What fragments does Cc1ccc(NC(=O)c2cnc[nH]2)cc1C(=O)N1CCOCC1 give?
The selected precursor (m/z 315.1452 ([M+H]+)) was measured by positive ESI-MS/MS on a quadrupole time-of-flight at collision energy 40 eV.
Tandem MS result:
95.0244 999 C4H3N2O+
134.0604 784 C8H8NO+
200.0822 396 C11H10N3O+
106.0656 283 C7H8N+
228.0773 192 C12H10N3O2+
114.0553 149 C5H8NO2+
173.0714 133 C10H9N2O+
145.0765 128 C9H9N2+
221.1292 115 C12H17N2O2+
70.0292 45 C3H4NO+
172.0870 38 C10H10N3+
297.1344 32 C16H17N4O2+
182.0714 24 C11H8N3+
